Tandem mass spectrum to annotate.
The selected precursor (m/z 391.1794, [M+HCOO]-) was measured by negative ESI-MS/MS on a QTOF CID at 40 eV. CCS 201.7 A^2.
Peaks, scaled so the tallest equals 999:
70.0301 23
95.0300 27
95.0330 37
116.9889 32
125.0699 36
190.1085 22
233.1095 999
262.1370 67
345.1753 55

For [M+HCOO]- the neutral molecule weighs 391.1794 - 44.9982 = 346.1812.
46 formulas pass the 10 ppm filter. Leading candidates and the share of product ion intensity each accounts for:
C11H23FN10S 0.0 ppm, 100%
C18H23FN4O2 +2.0 ppm, 98%
C13H26N6O3S +7.2 ppm, 100%
C13H21F3N8 -8.5 ppm, 98%
Tie-break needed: C18H23FN4O2 = C11H23FN10S on fragment coverage. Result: C18H23FN4O2 (+2.0 ppm, RDBE 9).
Proposed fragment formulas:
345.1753 C18H22FN4O2-, loss of formic acid from the adduct (CH2O2)
262.1370 C14H17FN3O-, loss of C5H7NO3
233.1095 C13H14FN2O-, loss of C6H10N2O3
Each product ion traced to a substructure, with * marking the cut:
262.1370 *CNC(=O)NC1CCN(Cc2ccc(F)cc2)CC1
233.1095 *C(=O)NC1CCN(Cc2ccc(F)cc2)CC1
Answer: 1-{1-[(4-fluorophenyl)methyl]piperidin-4-yl}-3-[(3-methyl-1,2-oxazol-5-yl)methyl]urea; C18H23FN4O2; Cc1cc(CNC(=O)NC2CCN(Cc3ccc(F)cc3)CC2)on1
